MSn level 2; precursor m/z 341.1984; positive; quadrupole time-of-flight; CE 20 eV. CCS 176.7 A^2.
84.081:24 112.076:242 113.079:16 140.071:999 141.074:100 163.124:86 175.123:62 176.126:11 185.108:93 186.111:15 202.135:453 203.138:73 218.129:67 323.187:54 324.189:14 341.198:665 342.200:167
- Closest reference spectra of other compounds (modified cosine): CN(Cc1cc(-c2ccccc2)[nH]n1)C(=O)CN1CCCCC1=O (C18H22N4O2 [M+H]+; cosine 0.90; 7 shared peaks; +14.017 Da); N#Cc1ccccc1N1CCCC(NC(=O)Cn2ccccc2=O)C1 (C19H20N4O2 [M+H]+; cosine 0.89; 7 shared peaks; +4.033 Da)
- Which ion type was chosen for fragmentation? [M+H]+
- Candidate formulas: C14H27F3N4S (+0.8 ppm), C19H24N4O2 (+3.5 ppm), C11H28N6O4S (+5.4 ppm), C14H22F2N8 (-7.1 ppm), C12H29FN6S2 (+9.4 ppm); 36 CHNOPSFCl formulas within 10 ppm
- What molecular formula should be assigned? C19H24N4O2
- MS2 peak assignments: 202.135 C12H16N3+, 185.108 C12H13N2+, 163.124 C10H15N2+, 140.071 C7H10NO2+, 112.076 C6H10NO+
- SMILES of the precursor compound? Cc1cc(C)n(-c2ccccc2CNC(=O)CN2CCCCC2=O)n1
